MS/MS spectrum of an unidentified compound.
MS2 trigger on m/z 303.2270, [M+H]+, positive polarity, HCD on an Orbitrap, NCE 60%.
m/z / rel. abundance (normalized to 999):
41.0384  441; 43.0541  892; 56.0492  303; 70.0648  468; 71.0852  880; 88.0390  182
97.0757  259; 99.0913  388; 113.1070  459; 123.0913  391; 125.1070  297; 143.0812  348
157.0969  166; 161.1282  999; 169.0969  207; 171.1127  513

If [M+H]+ is correct, the neutral compound is 303.2270 - 1.0073 = 302.2197 Da.
My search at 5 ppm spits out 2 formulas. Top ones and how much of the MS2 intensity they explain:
C16H31FN2S +1.7 ppm, 66%
C15H30N2O4 -2.8 ppm, 92%
Under C15H30N2O4, m/z 161.1282 reads as C7H17N2O2+; under C16H31FN2S it has no valid formula.
Going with C15H30N2O4 here - most fragments fit it, -2.8 ppm off, RDBE 2.
Product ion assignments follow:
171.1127 C8H15N2O2+, loss of C7H16O2
161.1282 C7H17N2O2+, loss of C8H14O2
113.1070 C6H13N2+, loss of C9H18O4
71.0852 C5H11+, loss of C10H20N2O4
70.0648 C4H8N+, loss of C11H23NO4
43.0541 C3H7+, loss of C12H24N2O4
41.0384 C3H5+, loss of C12H26N2O4
Verdict: CCOC(=O)N1CCN(CC(O)COC(C)(C)CC)CC1 (formula C15H30N2O4).
